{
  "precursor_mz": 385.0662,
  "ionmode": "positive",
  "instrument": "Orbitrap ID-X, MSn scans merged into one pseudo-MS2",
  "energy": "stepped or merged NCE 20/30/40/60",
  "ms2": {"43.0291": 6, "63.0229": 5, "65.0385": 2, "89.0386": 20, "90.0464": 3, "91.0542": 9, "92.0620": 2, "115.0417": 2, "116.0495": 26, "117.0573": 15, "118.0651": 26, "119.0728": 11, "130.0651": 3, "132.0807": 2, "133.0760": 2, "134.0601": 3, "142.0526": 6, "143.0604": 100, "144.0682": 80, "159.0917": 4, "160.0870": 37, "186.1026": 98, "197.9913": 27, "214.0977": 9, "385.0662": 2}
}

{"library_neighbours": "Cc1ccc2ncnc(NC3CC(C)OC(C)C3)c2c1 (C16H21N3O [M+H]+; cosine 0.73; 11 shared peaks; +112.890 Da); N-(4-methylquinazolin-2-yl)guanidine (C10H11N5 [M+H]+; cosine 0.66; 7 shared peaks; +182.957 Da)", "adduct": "[M+H]+", "formula": "C18H17BrN4O", "fragments": "186.1026 C11H12N3+; 144.0682 C9H8N2+; 143.0604 C9H7N2+", "smiles": "CC(Nc1ccc(Br)cc1)C(=O)NN=Cc1c[nH]c2ccccc12"}
